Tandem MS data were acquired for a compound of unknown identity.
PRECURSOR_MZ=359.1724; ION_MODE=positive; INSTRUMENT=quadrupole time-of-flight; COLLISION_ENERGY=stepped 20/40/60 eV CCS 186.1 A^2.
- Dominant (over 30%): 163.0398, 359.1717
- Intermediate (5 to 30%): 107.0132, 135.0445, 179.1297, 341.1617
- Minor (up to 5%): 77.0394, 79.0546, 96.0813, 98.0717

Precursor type [M+H]+; M(neutral) = 359.1724 - 1.0073 = 358.1651 Da.
Candidates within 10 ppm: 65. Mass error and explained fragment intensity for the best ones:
C15H23FN4O5 -0.3 ppm, 100%
C11H22N10O2S +0.9 ppm, 100%
C16H27N2O5P -1.8 ppm, 100%
C18H22N4O4 +2.8 ppm, 100%
Coverage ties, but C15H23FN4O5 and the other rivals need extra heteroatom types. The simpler C18H22N4O4 is right (+2.8 ppm; RDBE 10).
Fragment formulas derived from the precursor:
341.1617 C18H21N4O3+, loss of water (H2O)
179.1297 C9H15N4+, loss of C9H8O4
163.0398 C9H7O3+, loss of C9H16N4O
135.0445 C8H7O2+, loss of C10H16N4O2
107.0132 C6H3O2+, loss of C12H20N4O2
Fragment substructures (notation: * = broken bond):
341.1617 *C1(Cc2nncn2C)CCCN(C(=O)c2ccc3c(c2)OCCO3)C1
179.1297 *N1CCCC(*)(Cc2nncn2C)C1
163.0398 *C(=O)c1ccc2c(c1)OCCO2
135.0445 *c1ccc2c(c1)OCCO2
Match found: C18H22N4O4 / Cn1cnnc1CC1(O)CCCN(C(=O)c2ccc3c(c2)OCCO3)C1
Why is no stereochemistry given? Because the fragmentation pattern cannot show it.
